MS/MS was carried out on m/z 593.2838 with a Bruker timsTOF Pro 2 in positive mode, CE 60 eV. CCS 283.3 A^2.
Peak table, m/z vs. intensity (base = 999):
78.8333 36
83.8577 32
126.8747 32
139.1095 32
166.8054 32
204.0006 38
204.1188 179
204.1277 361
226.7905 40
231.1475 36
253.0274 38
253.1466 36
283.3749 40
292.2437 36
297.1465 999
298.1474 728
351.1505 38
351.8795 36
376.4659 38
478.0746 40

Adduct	[2M+H]+
Formula	C15H16N6O
Groups	amide, pyrrolidine, imidazole
Smiles	O=C(c1cc[nH]c1)N1CCC(Nc2ccc3nccn3n2)C1
